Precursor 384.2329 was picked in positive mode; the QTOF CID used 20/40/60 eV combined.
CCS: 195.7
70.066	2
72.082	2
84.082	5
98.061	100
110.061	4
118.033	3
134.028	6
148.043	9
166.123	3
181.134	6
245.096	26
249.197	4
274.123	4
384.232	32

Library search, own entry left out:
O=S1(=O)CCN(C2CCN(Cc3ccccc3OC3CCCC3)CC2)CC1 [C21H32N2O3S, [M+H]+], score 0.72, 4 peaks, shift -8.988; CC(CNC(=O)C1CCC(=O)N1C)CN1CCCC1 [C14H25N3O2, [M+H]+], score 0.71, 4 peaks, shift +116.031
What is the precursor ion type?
[M+H]+
Monoisotopic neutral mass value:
383.2243
Elemental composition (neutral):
C19H33N3O3S
For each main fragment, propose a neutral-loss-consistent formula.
181.134 C10H17N2O+; 148.043 C5H10NO2S+; 134.028 C4H8NO2S+; 98.061 C5H8NO+; 84.082 C5H10N+
Functional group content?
sulfonamide, urea, piperidine, pyrrolidine
Annotation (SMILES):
O=C(NC1CC1C1CCCCC1)N1CCC(S(=O)(=O)N2CCCC2)CC1
